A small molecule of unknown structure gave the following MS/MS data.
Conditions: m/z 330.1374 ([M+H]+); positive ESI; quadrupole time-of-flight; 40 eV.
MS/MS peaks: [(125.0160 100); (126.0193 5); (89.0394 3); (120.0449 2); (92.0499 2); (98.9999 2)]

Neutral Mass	329.1295
Precursor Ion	C18H21ClN3O+
Fragments	125.0160 C7H6Cl+
Diagnostic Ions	125.0160 = chlorobenzyl
Formula	C18H20ClN3O
Rdbe	10
Groups	amide, tertiary amine, benzene ring, pyridine, piperazine, aryl chloride
Smiles	Cc1cnccc1C(=O)N1CCN(Cc2ccc(Cl)cc2)CC1
